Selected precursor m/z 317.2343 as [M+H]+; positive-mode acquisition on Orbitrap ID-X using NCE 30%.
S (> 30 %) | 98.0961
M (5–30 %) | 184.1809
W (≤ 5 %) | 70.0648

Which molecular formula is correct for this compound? C18H28N4O. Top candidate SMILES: CN1CCCC(N2CCN(C(=O)NCc3ccccc3)CC2)C1.
